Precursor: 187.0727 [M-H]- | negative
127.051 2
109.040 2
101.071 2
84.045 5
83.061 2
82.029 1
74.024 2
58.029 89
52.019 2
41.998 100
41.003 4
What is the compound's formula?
C7H12N2O4
Predicted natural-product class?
Amino acids and Peptides > Small peptides > Dipeptides
Structure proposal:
CC(=O)NC(CCC(N)=O)C(=O)O
What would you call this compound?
N-Acetyl-L-glutamine
Where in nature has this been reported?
Caenorhabditis elegans
Instrument:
Orbitrap ID-X
Energy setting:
NCE 60
